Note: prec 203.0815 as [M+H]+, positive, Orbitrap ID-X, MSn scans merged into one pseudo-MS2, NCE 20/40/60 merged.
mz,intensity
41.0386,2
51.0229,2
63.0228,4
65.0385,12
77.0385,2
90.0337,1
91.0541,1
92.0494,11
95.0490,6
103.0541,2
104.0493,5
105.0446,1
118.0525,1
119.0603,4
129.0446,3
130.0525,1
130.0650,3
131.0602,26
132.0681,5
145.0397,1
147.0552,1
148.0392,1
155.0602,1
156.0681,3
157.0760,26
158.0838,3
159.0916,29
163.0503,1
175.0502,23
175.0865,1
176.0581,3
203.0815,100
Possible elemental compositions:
C11H10N2O2 (0.0 ppm), C8H14ClF3 (+3.0 ppm), C6H13F3N2S (-4.6 ppm); 4 CHNOPSFCl formulas within 5 ppm
Molecular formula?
C11H10N2O2
Key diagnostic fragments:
77.0385 = phenyl
Which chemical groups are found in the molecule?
carboxylic acid; benzene ring; imidazole
Can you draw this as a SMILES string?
O=C(O)c1ccc2nc3n(c2c1)CCC3
